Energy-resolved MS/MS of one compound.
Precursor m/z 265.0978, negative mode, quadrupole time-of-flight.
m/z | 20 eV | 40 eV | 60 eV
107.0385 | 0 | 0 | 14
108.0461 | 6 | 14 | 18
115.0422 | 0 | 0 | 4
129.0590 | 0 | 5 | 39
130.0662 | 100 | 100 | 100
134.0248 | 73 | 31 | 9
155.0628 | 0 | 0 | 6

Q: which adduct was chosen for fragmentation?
[M-H]-
Formula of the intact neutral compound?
C16H14N2O2
Propose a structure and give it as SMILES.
Cc1[nH]c2ccccc2c1C(=O)Nc1ccccc1O
